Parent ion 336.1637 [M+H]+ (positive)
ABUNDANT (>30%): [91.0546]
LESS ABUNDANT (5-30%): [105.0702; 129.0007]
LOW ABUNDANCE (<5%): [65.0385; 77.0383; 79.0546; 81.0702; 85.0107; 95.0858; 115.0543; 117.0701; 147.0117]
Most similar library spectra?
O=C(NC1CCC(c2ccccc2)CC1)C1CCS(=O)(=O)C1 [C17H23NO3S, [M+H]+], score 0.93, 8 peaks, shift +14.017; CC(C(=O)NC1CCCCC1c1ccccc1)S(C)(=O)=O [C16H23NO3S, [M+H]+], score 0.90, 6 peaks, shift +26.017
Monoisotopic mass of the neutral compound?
335.1555
Which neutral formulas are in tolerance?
C18H25NO3S (+2.7 ppm), C10H21F4N5O3 (-4.9 ppm), C17H28Cl2FN (-5.5 ppm); 34 CHNOPSFCl formulas within 10 ppm
Formula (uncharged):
C18H25NO3S
Interpreted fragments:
129.0007 C5H5O2S+; 105.0702 C8H9+; 91.0546 C7H7+; 65.0385 C5H5+
Any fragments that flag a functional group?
91.0546 = benzyl/tropylium; 77.0383 = phenyl
Compute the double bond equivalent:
7
Structural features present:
amide, sulfone, benzene ring
Top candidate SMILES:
O=C(NC1CCCCC1Cc1ccccc1)C1CCS(=O)(=O)C1
MS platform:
Bruker timsTOF Pro 2
Collision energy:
60 eV
CCS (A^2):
176.9
